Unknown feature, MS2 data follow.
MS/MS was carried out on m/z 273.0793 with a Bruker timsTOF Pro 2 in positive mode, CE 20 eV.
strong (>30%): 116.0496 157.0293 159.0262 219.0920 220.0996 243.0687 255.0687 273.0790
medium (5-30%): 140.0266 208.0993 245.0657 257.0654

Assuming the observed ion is [M+H]+, M is 273.0793 - 1.0073 = 272.0720 Da.
33 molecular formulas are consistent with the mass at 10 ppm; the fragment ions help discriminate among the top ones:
C10H10F2N4O3 -0.3 ppm, 61%
C15H13ClN2O +1.4 ppm, 78%
C7H11F3N4O4 -4.5 ppm, 50%
For C15H13ClN2O, m/z 220.0996 corresponds to C15H12N2+; C10H10F2N4O3 offers no such fragment.
Taking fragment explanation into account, C15H13ClN2O ranks highest (+1.4 ppm; RDBE 10).
Fragments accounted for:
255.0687 C15H12ClN2+, loss of water (H2O)
243.0687 C14H12ClN2+, loss of formaldehyde (CH2O)
220.0996 C15H12N2+, loss of ClH2O
219.0920 C15H11N2+, loss of ClH3O
157.0293 C7H8ClNO+, loss of C8H6N
140.0266 C7H7ClN+, loss of C8H7NO
116.0496 C8H6N+, loss of C7H8ClNO
Portions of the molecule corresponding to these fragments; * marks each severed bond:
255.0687 *Cc1ccc(Cl)c(NCc2ccccc2C#N)c1
243.0687 *c1ccc(Cl)c(NCc2ccccc2C#N)c1
220.0996 *Cc1ccc(*)c(NCc2ccccc2C#N)c1
219.0920 *Cc1ccc(*)c(NCc2ccccc2C#N)c1
Correct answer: N#Cc1ccccc1CNc1cc(CO)ccc1Cl with formula C15H13ClN2O
